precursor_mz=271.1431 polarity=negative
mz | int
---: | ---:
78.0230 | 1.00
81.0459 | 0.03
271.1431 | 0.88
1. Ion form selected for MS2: [M-H]-
2. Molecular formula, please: C12H16N8
3. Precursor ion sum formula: C12H15N8-
4. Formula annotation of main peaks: 81.0459 C4H5N2-
5. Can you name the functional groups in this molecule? pyrazole
6. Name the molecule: N-[3-(4-methyl-1H-pyrazol-1-yl)butan-2-yl]-[1,2,3,4]tetrazolo[1,5-b]pyridazin-6-amine
7. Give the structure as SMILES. Cc1cnn(C(C)C(C)Nc2ccc3nnnn3n2)c1
8. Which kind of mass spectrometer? Bruker timsTOF Pro 2
9. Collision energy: 20 eV
10. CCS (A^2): 166.6
